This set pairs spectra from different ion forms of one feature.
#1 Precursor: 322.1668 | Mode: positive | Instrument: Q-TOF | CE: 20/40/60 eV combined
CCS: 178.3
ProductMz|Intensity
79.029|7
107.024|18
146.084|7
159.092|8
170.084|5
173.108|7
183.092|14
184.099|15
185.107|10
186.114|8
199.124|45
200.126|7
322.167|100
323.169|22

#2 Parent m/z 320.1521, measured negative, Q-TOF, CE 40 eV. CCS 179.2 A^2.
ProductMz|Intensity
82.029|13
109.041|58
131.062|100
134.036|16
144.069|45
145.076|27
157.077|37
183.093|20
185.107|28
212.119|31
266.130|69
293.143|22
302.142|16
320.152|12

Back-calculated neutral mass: 321.1595 from 322.1668 as [M+H]+; 321.1594 from 320.1521 as [M-H]-.
Formula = C18H19N5O
Fragments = from the [M+H]+ precursor, 199.124 C13H15N2+, 185.107 C12H13N2+, 184.099 C12H12N2+, 183.092 C12H11N2+, 107.024 C5H3N2O+
Smiles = Cc1ccc2[nH]c(C3CCCN(C(=O)c4cncnc4)C3)nc2c1
